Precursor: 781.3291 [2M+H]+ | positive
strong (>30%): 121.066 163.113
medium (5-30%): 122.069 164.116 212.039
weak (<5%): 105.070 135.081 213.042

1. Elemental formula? C20H26N2O4S
2. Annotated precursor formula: C40H53N4O8S2+
3. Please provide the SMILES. CCCOc1ccc(CNC(=O)c2cc(S(=O)(=O)NC)ccc2C)c(C)c1
4. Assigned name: 2-methyl-N-[(2-methyl-4-propoxyphenyl)methyl]-5-(methylsulfamoyl)benzamide
5. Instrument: Bruker timsTOF Pro 2
6. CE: 60 eV
7. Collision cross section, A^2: 276.4
